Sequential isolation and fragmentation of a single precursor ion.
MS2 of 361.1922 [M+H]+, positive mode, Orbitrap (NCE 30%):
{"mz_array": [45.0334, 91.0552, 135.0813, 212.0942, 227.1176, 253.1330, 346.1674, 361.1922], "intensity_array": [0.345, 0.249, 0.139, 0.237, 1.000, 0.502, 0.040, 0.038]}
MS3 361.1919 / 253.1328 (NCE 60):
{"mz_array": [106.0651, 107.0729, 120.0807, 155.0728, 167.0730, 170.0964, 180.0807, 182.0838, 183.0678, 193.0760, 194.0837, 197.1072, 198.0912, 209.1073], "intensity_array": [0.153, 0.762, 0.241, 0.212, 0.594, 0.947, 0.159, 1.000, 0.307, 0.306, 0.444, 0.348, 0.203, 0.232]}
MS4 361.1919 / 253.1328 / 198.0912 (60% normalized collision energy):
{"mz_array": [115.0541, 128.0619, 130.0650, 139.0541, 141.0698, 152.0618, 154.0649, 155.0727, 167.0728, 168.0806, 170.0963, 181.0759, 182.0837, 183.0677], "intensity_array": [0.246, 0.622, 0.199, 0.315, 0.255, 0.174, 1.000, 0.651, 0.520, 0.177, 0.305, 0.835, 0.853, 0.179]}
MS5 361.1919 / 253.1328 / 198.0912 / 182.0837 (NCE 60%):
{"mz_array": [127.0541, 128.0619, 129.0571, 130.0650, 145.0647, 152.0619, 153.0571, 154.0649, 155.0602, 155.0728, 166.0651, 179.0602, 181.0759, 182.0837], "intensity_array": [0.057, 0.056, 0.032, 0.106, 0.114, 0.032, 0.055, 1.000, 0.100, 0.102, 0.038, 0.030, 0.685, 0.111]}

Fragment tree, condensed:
C20H26FN2O3+, minus C4H9FO2 gives C16H17N2O+, minus C3H5N gives C13H12NO+
Formula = C20H25FN2O3
Class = Benzenoids > Benzene and substituted derivatives > Styrenes
Smiles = CNc1ccc(C=Cc2ccc(OCCOCCOCCF)nc2)cc1
Name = Flobetapir
